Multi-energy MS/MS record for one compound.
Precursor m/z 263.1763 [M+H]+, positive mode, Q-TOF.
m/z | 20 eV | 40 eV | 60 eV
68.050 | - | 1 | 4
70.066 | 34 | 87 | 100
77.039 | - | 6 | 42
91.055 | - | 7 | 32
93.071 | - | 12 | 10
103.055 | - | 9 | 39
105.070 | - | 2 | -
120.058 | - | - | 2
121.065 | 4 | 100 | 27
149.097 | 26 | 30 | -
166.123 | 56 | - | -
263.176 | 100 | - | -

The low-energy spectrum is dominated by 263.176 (C15H23N2O2+), the high-energy spectrum by 70.066 (C4H8N+).
Question: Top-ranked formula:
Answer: C15H22N2O2
Question: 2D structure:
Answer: CCOc1cccc(CCNC(=O)C2CCCN2)c1
